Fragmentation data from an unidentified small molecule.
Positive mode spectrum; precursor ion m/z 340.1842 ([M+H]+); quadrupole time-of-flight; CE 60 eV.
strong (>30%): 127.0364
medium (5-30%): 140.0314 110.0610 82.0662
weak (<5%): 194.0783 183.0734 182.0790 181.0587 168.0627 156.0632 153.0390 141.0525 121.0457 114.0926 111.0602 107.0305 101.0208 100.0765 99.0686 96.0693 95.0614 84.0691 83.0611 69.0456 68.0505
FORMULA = C17H23F2N3O2
SMILES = c1cc(F)c(CNC2CC(=O)N(CCN3CCOCC3)C2)cc1F
